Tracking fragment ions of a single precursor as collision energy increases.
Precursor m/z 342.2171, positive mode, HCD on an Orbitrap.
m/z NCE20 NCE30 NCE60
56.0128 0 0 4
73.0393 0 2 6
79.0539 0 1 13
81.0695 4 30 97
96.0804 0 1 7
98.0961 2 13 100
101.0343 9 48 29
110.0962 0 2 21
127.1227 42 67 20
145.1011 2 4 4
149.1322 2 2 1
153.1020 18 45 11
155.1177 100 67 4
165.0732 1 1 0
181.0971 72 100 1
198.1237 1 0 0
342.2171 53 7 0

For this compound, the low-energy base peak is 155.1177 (C8H15N2O+) and the high-energy base peak is 98.0961 (C6H12N+).
Precursor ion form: [M+H]+. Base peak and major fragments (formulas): 181.0971 C9H13N2O2+, 155.1177 C8H15N2O+, 153.1020 C8H13N2O+, 127.1227 C7H15N2+, 110.0962 C7H12N+, 101.0343 C3H5N2O2+, 98.0961 C6H12N+, 81.0695 C6H9+. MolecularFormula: C20H27N3O2. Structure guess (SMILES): CC1(CNC(=O)N2CC(=O)NC3CCCCC32)Cc2ccccc2C1.
